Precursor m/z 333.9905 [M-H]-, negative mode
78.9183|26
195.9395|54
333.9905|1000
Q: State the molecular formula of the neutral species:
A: C15H14BrNOS
Q: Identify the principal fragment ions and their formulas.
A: 195.9395 C7H3BrNO-
Q: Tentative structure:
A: O=C(Nc1ccc(Br)cc1)c1cc2c(s1)CCCC2
Q: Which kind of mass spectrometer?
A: Orbitrap ID-X
Q: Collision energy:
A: 20% (normalized)
